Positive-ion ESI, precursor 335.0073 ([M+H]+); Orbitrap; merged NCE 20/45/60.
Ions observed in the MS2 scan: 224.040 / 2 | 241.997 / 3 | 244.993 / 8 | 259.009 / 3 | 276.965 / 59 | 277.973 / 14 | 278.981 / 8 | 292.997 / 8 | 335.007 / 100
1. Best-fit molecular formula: C15H11ClN2OS2
2. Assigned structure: CC(=O)CSc1ncnc2scc(-c3ccc(Cl)cc3)c12
3. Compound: 1-{[5-(4-chlorophenyl)thieno[2,3-d]pyrimidin-4-yl]sulfanyl}acetone
